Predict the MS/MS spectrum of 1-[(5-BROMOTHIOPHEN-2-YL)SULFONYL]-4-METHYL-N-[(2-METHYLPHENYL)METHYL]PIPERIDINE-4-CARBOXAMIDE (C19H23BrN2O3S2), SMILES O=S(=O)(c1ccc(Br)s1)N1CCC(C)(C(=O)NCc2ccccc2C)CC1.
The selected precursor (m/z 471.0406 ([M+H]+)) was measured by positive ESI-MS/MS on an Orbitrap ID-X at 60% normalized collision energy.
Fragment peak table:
'79.0538': 5 "C6H7+", '95.0487': 3 "C6H7O+",
'96.0805': 2 "C6H10N+", '99.9974': 3,
'103.0539': 3 "C8H7+", '105.0695': 100 "C8H9+",
'148.9052': 4, '176.9003': 6,
'224.8675': 44 "C4H2BrO2S2+", '253.8943': 3 "C5H5BrNO2S2+"
